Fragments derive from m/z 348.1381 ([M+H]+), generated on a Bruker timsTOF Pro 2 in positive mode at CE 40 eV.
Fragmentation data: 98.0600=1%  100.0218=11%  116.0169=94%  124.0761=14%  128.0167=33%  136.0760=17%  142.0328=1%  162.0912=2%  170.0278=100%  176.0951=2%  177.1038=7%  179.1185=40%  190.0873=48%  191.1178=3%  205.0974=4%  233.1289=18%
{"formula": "C17H21N3O3S", "fragments": "190.0873 C11H12NO2+; 179.1185 C10H15N2O+; 170.0278 C7H8NO2S+; 128.0167 C5H6NOS+; 116.0169 C4H6NOS+", "smiles": "Cc1csc(=O)n1CCC(=O)N1CCN(c2ccccc2O)CC1", "name": "3-{3-[4-(2-hydroxyphenyl)piperazin-1-yl]-3-oxopropyl}-4-methyl-2,3-dihydro-1,3-thiazol-2-one"}
